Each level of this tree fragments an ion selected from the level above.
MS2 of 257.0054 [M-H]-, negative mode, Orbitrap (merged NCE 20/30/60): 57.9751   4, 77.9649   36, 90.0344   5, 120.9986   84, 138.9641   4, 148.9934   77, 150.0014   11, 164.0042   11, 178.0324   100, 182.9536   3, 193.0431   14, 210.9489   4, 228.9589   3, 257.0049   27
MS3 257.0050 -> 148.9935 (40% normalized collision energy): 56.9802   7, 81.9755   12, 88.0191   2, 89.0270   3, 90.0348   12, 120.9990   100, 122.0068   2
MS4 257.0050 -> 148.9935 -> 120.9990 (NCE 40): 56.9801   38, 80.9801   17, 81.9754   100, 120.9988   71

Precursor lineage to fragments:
C9H9N2O3S2- -(C2H6NO2S)-> C7H3NOS- -(CO)-> C6H3NS-
formula: C9H10N2O3S2
name: ethoxzolamide
smiles: CCOc1ccc2nc(S(N)(=O)=O)sc2c1
